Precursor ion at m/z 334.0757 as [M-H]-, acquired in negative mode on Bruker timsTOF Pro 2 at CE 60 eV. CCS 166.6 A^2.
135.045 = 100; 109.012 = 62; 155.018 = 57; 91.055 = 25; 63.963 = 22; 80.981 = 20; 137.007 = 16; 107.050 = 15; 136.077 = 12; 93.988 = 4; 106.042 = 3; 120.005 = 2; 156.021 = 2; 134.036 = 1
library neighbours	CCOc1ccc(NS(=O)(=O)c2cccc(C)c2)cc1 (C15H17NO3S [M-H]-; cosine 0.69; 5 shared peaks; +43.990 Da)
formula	C16H17NO5S
smiles	c1(O)ccc(CC)cc1NS(=O)(=O)c1ccc(C)c(C(=O)O)c1
